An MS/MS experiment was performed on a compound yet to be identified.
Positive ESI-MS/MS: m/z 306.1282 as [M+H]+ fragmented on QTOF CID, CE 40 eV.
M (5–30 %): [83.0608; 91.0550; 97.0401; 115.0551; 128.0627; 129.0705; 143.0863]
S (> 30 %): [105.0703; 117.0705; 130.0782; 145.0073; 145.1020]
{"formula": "C15H19N3O2S", "smiles": "N1(S(=O)(=O)c2ccnn2C)CCCC1c1cccc(C)c1"}
